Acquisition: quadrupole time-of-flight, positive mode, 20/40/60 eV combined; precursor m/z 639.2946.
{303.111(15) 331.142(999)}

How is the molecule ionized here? [2M+Na]+
Monoisotopic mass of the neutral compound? 308.1525
Give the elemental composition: C19H20N2O2
Suggested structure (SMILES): c1cccc(NC(=O)CNC(=O)c2ccc(C3CCC3)cc2)c1
